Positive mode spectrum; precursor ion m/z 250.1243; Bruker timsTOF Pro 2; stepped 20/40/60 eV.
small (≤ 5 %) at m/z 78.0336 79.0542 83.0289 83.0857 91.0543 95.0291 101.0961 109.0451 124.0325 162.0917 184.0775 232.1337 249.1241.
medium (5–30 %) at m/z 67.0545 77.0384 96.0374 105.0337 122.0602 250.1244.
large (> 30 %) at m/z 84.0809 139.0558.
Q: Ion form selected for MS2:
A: [M+H-CH3OH]+
Q: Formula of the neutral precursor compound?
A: C15H20FNO3
Q: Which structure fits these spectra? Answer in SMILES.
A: COCC1CCC1NC(=O)Cc1ccc(OC)c(F)c1
